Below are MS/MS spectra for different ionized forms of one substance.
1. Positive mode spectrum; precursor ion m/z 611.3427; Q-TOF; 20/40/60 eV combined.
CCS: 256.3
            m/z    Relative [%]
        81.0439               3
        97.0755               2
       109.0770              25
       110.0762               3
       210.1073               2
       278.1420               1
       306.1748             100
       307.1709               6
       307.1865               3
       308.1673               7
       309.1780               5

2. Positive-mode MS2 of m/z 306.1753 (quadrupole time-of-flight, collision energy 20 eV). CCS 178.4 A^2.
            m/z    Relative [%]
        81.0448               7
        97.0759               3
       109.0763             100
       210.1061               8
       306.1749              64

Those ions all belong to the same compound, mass 305.1677 from 611.3427 as [2M+H]+; 305.1680 from 306.1753 as [M+H]+.
FORMULA: C15H23N5S
FRAGMENTS: from the [2M+H]+ precursor, 306.1748 C15H24N5S+; 109.0770 C6H9N2+
SMILES: CCn1nccc1CNc1nnc(CC2CCCCC2)s1
